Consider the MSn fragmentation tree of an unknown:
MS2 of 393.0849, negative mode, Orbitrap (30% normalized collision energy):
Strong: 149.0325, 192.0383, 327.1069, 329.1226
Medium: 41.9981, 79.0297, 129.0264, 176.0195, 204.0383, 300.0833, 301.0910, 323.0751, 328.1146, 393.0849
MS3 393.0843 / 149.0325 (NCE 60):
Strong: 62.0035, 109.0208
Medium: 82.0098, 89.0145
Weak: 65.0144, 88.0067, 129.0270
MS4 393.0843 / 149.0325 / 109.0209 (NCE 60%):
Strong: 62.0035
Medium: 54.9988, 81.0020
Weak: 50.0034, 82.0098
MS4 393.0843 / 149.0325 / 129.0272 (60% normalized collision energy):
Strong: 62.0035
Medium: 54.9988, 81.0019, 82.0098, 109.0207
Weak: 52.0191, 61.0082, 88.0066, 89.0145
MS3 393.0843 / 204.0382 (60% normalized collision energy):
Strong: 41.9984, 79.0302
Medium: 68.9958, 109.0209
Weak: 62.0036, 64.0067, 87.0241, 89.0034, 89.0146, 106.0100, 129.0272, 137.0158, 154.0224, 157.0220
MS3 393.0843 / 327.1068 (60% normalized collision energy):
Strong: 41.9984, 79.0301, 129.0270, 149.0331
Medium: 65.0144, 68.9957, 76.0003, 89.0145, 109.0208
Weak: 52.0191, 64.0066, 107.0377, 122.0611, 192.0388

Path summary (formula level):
C14H16F3N4O4S-, minus C9H12N2O4S gives C5H4F3N2-, minus F2H2 gives C5H2FN2-
C14H16F3N4O4S-, minus C9H12N2O4S gives C5H4F3N2-, minus FH gives C5H3F2N2-
C14H16F3N4O4S-, minus H2O2S gives C14H14F3N4O2-
Precursor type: [M-H]-
Anyone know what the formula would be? C14H17F3N4O4S
SMILES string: CNC(=O)C1CCS(=O)(=O)C12CN(C(=O)c1n[nH]c(C(F)(F)F)c1C)C2
